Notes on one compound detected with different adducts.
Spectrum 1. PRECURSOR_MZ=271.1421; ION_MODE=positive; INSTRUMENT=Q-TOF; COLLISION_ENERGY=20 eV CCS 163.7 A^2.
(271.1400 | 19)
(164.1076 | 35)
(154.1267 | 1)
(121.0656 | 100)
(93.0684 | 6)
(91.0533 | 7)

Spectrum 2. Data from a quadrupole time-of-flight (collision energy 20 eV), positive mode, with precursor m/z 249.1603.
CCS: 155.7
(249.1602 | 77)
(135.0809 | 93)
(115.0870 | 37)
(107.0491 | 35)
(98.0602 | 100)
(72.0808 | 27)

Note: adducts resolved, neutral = 248.1529 from 271.1421 as [M+Na]+, 248.1530 from 249.1603 as [M+H]+.
Question: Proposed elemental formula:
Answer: C14H20N2O2
Question: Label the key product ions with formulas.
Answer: from the [M+H]+ precursor, 135.0809 C9H11O+; 115.0870 C5H11N2O+; 107.0491 C7H7O+; 98.0602 C5H8NO+; 72.0808 C4H10N+
Question: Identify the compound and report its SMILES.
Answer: CC(Cc1ccc(O)cc1)NC(=O)N1CCCC1
Question: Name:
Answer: N-[1-(4-hydroxyphenyl)propan-2-yl]pyrrolidine-1-carboxamide
